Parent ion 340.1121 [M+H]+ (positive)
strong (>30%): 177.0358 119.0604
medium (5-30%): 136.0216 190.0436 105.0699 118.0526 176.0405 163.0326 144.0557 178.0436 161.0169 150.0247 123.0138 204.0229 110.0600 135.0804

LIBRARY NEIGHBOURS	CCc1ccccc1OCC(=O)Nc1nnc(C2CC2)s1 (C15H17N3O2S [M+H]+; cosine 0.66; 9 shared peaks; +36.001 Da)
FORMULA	C18H17N3O2S
PRECURSOR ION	C18H18N3O2S+
GROUPS	amide; benzene ring; pyridine; thiazole
SMILES	n1ccccc1-c1cnc(NC(=O)COc2ccc(C)cc2C)s1
INSTRUMENT	Orbitrap ID-X
COLLISION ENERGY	NCE 60%
